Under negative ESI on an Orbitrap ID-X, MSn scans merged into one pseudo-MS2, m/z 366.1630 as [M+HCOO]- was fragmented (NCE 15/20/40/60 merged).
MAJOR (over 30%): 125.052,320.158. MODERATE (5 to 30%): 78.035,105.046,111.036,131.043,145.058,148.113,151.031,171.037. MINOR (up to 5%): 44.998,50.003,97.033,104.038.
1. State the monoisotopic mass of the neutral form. 321.1653
2. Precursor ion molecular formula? C18H22F2N3O3-
3. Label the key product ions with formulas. 320.158 C17H20F2N3O-; 145.058 C6H7F2N2-; 131.043 C5H5F2N2-; 125.052 C6H6FN2-; 111.036 C5H4FN2-
4. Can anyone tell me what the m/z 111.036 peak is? C5H4FN2-
5. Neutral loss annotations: CH2O2 (formic acid from the adduct) to 320.158
6. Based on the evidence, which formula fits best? C17H21F2N3O
7. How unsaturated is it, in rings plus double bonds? 8
8. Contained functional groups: amide; benzene ring; pyrazole
9. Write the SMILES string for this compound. FC(F)c1cc(C)n(CC(=O)Nc2ccc(C(C)CC)cc2)n1
